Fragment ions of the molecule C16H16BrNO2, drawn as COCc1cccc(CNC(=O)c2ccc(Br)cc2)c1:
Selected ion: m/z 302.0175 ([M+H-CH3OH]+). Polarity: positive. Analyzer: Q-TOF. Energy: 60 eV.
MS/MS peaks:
       m/z  Intensity        ion
================================
   74.0154          4      C6H2+
   75.0232         15      C6H3+
   76.0311         22      C6H4+
   91.0549          3      C7H7+
  154.9499        100    C6H4Br+
  165.0708          8
  178.0784          4
  179.0844          2
  182.9451         13   C7H4BrO+
  184.9457         17
CCS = 158.9
